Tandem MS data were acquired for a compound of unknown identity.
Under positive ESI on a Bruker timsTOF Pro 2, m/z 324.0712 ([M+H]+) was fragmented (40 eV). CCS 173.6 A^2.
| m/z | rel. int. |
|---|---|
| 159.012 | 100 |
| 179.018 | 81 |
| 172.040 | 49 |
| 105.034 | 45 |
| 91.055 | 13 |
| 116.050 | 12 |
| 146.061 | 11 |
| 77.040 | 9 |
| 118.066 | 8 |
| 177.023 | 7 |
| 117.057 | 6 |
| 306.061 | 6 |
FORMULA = C13H8F3N5O2
SMILES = O=C(Nc1nnc(C(F)(F)F)[nH]1)c1cc(-c2ccccc2)on1
